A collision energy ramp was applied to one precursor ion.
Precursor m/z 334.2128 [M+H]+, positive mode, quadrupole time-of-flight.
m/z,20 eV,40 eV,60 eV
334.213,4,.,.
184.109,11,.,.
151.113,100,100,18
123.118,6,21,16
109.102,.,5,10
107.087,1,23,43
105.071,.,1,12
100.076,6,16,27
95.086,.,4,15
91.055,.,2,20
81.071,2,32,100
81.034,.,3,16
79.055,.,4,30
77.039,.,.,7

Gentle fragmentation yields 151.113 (C10H15O+) as the main ion, while stronger fragmentation makes 81.071 (C6H9+) the main ion.
Assigned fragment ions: 184.109 C8H14N3O2+, 151.113 C10H15O+, 123.118 C9H15+, 109.102 C8H13+, 107.087 C8H11+, 105.071 C8H9+, 100.076 C5H10NO+, 95.086 C7H11+
Assigned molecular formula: C18H27N3O3
Predicted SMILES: C1CC(C)(C)CCC1=CC(=O)N1CCOC(C)C1c1nc(C)no1
